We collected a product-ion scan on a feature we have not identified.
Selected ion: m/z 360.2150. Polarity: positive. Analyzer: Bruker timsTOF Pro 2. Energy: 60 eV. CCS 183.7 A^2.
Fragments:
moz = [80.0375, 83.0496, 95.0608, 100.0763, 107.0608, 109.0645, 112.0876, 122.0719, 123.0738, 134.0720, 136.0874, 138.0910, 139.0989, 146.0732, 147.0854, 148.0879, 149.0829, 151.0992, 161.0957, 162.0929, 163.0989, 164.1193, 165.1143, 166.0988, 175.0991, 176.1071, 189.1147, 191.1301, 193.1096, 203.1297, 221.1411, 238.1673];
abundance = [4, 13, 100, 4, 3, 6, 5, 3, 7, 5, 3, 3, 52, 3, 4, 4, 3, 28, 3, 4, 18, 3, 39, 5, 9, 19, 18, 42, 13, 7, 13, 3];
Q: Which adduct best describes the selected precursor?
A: [M+H]+
Q: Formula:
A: C17H25N7O2
Q: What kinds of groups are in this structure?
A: amide; aniline nitrogen; pyrazole; pyrimidine
Q: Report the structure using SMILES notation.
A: CN(C)c1cc(NC2COCCC2NC(=O)Cc2cnn(C)c2)ncn1
Q: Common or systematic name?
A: N-[(3S,4S)-3-{[6-(dimethylamino)pyrimidin-4-yl]amino}oxan-4-yl]-2-(1-methyl-1H-pyrazol-4-yl)acetamide
